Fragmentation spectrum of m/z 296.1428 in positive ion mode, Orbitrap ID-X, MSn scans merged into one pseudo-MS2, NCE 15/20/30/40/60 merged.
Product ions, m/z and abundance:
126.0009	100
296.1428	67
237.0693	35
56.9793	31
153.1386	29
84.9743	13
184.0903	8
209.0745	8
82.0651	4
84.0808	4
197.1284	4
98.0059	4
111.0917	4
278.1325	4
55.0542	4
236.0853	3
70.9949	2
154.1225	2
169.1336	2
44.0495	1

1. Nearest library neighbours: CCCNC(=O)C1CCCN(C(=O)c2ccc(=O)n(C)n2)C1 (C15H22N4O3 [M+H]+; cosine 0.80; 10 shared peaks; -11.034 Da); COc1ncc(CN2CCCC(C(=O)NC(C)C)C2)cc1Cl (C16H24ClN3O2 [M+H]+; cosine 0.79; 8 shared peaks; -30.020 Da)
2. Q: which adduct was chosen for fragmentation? [M+H]+
3. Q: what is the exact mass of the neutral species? 295.1354
4. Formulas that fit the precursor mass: C14H21N3O2S (+0.3 ppm), C14H18F5N (-1.4 ppm), C9H22ClN7S (+3.2 ppm); 10 CHNOPSFCl formulas within 5 ppm
5. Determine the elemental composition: C14H21N3O2S
6. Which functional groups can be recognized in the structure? amide; piperidine
7. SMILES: CCCNC(=O)C1CCCN(C(=O)c2csnc2C)C1
